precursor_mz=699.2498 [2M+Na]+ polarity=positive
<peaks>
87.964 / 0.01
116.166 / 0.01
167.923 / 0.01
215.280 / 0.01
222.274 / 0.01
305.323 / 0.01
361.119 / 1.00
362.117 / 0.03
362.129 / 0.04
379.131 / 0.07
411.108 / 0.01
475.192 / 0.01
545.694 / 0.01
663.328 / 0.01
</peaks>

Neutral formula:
C16H22N2O4S
Peak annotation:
361.119 C16H22N2NaO4S+
Can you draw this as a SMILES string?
CC1CN(C(=O)c2ccc(S(=O)(=O)NC3CC3)cc2)CCCO1
Which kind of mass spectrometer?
Bruker timsTOF Pro 2
CE:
20 eV
CCS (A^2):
265.5
